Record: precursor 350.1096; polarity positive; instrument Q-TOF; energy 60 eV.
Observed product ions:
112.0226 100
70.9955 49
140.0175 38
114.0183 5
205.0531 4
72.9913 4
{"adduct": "[M+H]+", "formula": "C17H20ClN3OS", "smiles": "Cc1nc(C)c(C(=O)Nc2cc(Cl)ccc2N2CCCCC2)s1"}
